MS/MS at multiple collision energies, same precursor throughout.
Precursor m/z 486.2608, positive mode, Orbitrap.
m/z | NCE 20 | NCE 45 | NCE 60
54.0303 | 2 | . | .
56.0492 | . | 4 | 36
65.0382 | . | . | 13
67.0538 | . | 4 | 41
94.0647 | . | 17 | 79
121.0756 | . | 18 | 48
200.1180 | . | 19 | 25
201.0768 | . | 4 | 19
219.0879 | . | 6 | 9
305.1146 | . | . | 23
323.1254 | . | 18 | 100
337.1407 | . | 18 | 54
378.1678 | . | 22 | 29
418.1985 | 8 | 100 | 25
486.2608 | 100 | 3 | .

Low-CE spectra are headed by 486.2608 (C27H32N7O2+); high-CE spectra are headed by 323.1254 (C16H15N6O2+).
adduct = [M+H]+
formula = C27H31N7O2
name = Palbociclib-propargyl
smiles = C#CCN1CCN(c2ccc(Nc3ncc4c(C)c(C(C)=O)c(=O)n(C5CCCC5)c4n3)nc2)CC1
